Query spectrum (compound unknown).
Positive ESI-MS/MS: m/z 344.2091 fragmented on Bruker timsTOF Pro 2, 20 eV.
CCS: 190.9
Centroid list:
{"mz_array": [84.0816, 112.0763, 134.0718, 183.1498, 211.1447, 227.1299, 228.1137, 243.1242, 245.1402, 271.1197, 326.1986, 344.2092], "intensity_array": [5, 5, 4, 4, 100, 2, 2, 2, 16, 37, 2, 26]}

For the [M+H]+ case the neutral comes to 344.2091 - 1.0073 = 343.2018 Da.
Of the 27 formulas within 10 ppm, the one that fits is C18H25N5O2 (+2.9 ppm, RDBE 9).
What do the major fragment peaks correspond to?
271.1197 C14H15N4O2+, loss of C4H11N
245.1402 C13H17N4O+, loss of C5H9NO
211.1447 C11H19N2O2+, loss of C7H7N3
183.1498 C10H19N2O+, loss of C8H7N3O
134.0718 C7H8N3+, loss of C11H18N2O2
112.0763 C6H10NO+, loss of C12H16N4O
84.0816 C5H10N+, loss of C13H16N4O2; tetrahydropyridinium (piperidine type)
Structural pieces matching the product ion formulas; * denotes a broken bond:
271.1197 *C(=O)N1CCCC(C(=O)Nc2ccc3c[nH]nc3c2)C1
245.1402 *N1CCCC(C(=O)Nc2ccc3c[nH]nc3c2)C1
211.1447 *C(=O)C1CCCN(C(=O)NCC(C)C)C1
183.1498 *C1CCCN(C(=O)NCC(C)C)C1
What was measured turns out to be CC(C)CNC(=O)N1CCCC(C(=O)Nc2ccc3c[nH]nc3c2)C1, i.e. C18H25N5O2.
